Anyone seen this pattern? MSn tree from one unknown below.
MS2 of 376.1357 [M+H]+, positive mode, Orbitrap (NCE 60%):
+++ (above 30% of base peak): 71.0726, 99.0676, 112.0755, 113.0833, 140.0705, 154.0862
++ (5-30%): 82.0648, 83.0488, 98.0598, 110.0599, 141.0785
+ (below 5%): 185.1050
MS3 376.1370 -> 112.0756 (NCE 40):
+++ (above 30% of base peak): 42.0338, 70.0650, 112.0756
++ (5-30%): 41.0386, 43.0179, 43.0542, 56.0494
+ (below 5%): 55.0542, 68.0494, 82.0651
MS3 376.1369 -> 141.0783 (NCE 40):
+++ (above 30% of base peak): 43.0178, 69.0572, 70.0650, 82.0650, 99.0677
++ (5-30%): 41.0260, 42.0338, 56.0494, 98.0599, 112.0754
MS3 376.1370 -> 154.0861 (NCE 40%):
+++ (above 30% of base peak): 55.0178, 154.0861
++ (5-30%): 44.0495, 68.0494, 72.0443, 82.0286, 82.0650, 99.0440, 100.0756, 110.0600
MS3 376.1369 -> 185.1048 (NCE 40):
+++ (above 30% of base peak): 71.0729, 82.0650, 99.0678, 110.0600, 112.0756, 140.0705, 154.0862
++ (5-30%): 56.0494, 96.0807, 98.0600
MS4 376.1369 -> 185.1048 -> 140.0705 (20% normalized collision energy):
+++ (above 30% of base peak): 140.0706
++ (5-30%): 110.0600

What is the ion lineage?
C17H21F3NO5+ -(C11H11F3O4)-> C6H10NO+
C17H21F3NO5+ -(C10H10F3O3)-> C7H11NO2+
C17H21F3NO5+ -(C9H9F3O3)-> C8H12NO2+
C17H21F3NO5+ -(C8H6F3O2)-> C9H15NO3+ -(C2H5O)-> C7H10NO2+
- Chemical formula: C17H20F3NO5
- What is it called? 1-{2,9-dioxa-6-azaspiro[4.5]decan-6-yl}-2-[2-(2,2,2-trifluoroethoxy)phenoxy]ethan-1-one
- Assigned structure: O=C(COc1ccccc1OCC(F)(F)F)N1CCOCC12CCOC2
